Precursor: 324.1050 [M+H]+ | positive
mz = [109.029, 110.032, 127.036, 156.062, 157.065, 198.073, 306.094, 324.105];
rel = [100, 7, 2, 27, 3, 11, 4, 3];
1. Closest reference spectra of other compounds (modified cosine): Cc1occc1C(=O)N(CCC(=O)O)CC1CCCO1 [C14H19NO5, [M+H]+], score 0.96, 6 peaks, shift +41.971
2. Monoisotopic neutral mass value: 323.0969
3. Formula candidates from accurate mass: C16H15F2NO4 (+2.5 ppm), C12H17N7S2 (-3.0 ppm), C12H14FN7OS (+3.9 ppm), C16H18FNO3S (-4.4 ppm); 58 CHNOPSFCl formulas within 10 ppm
4. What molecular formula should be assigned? C16H15F2NO4
5. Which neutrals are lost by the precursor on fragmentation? H2O (water) to 306.094
6. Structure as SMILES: Cc1occc1C(=O)N(CCC(=O)O)Cc1cccc(F)c1F
7. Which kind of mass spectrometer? Bruker timsTOF Pro 2
8. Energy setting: 20 eV
9. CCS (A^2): 164.7
